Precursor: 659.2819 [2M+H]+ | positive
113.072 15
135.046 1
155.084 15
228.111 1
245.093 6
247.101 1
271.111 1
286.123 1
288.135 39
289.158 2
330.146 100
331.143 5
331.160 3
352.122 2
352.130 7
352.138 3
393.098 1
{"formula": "C17H19N3O4", "fragments": "330.146 C17H20N3O4+, 288.135 C15H18N3O3+, 245.093 C13H13N2O3+, 113.072 C5H9N2O+", "smiles": "c1c(C(=O)N2CCN(C(C)=O)CC2)noc1-c1ccccc1OC", "name": "1-{4-[5-(2-methoxyphenyl)-1,2-oxazole-3-carbonyl]piperazin-1-yl}ethan-1-one", "instrument": "Bruker timsTOF Pro 2", "collision_energy": "20/40/60 eV combined", "ccs": "247.8"}
